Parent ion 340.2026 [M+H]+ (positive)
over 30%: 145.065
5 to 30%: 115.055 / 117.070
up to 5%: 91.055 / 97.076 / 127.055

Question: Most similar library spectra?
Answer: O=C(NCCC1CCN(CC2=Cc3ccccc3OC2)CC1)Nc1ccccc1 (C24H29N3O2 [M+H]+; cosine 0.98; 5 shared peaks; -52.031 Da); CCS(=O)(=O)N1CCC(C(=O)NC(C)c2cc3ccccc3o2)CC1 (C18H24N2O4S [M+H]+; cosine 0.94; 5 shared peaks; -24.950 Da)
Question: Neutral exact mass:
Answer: 339.1947
Question: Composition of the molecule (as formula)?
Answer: C20H25N3O2
Question: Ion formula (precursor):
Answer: C20H26N3O2+
Question: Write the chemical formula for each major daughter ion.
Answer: 145.065 C10H9O+; 117.070 C9H9+; 115.055 C9H7+; 97.076 C5H9N2+
Question: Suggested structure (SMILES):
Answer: [nH]1c(C2CC(OC)CN2CC2=Cc3ccccc3OC2)nc(C)c1C
Question: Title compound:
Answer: 2-[(2S,4R)-1-[(2H-chromen-3-yl)methyl]-4-methoxypyrrolidin-2-yl]-4,5-dimethyl-1H-imidazole
Question: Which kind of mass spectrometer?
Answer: Bruker timsTOF Pro 2
Question: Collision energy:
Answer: 40 eV
Question: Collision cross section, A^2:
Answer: 177.8
